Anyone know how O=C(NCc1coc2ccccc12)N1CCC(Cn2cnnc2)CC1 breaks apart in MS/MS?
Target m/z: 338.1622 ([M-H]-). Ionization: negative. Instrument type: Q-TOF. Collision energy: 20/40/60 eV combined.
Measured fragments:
strong (>30%): 117.035 [C8H5O-] 138.103 [C7H12N3-] 172.040 [C10H6NO2-] 338.161 [C18H20N5O2-]
